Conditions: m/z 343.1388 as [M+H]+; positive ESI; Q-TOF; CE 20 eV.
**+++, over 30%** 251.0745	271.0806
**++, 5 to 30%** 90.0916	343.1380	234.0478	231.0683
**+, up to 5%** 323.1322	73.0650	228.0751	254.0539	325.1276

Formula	C15H17F3N4O2
Smiles	CC(C)(CO)NC(=O)Nc1cnn(-c2ccccc2)c1C(F)(F)F
